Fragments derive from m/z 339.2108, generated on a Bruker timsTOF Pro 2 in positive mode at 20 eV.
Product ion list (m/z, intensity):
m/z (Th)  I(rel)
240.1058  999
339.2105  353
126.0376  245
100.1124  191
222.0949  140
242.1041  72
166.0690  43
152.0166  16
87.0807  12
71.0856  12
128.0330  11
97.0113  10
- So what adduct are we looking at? [M+H]+
- MONOISOTOPIC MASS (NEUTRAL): 338.2028
- Elemental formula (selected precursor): C18H31N2O2S+
- Identify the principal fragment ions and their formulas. 240.1058 C12H18NO2S+, 222.0949 C12H16NOS+, 166.0690 C9H12NS+, 126.0376 C6H8NS+, 100.1124 C6H14N+
- Proposed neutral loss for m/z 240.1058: C6H13N
- Neutral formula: C18H30N2O2S
- What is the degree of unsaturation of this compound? 5
- Can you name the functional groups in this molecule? amide; alcohol; tertiary amine; piperidine; thiophene
- Assigned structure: CC1CCN(C(CNC(=O)C(C)(O)C(C)C)c2cccs2)CC1
